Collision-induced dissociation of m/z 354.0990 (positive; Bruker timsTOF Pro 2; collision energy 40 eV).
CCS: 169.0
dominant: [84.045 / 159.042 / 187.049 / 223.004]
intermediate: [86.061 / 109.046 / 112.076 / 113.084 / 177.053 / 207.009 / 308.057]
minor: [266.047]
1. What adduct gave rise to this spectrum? [M+H]+
2. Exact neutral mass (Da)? 353.0909
3. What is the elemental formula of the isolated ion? C14H19F3NO4S+
4. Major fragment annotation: 223.004 C8H6F3O2S+; 159.042 C8H6F3+; 112.076 C6H10NO+; 86.061 C4H8NO+; 84.045 C4H6NO+
5. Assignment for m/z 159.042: C8H6F3+
6. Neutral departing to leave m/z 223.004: C6H13NO2
7. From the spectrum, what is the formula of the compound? C14H18F3NO4S
8. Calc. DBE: 5
9. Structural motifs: alcohol, sulfonamide, benzene ring, morpholine, trifluoromethyl
10. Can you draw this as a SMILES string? Cc1ccc(S(=O)(=O)N2CCOCC2CCO)cc1C(F)(F)F
